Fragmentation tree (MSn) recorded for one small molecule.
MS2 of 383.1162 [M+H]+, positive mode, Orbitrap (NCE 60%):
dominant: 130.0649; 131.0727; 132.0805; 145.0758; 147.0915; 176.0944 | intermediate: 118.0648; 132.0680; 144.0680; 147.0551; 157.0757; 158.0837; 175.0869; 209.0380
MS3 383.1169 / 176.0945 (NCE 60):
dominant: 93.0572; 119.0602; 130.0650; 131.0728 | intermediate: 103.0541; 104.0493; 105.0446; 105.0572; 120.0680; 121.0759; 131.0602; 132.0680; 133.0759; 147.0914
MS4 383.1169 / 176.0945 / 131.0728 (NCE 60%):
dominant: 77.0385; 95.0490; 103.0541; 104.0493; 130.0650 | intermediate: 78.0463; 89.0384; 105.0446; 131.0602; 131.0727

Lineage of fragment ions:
C19H19N4O3S+, minus C9H7N2O2S gives C10H12N2O+, minus CH3NO gives C9H9N+
Chemical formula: C19H18N4O3S
Give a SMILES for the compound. O=C1CCCc2cc(NS(=O)(=O)c3cnn(-c4ccccc4)c3)ccc2N1
